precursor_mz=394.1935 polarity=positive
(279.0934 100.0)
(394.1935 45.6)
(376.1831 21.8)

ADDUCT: [M+H]+
CANDIDATE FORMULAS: C14H26F2N7O2P (+2.2 ppm), C23H24FN3O2 (+2.5 ppm), C15H23N9O4 (-2.7 ppm), C13H30F3N5OS2 (+4.7 ppm), C18H22F3N7 (-6.8 ppm); 81 CHNOPSFCl formulas within 10 ppm
FORMULA: C23H24FN3O2
PRECURSOR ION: C23H25FN3O2+
NAME: 1-[1-(4-fluorophenyl)-3-(3-methylphenyl)-1H-pyrazole-4-carbonyl]-4-methylpiperidin-4-ol
SMILES: C(=O)(c1cn(-c2ccc(F)cc2)nc1-c1cccc(C)c1)N1CCC(C)(O)CC1
INSTRUMENT: Bruker timsTOF Pro 2
COLLISION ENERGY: 20 eV
CCS: 200.9
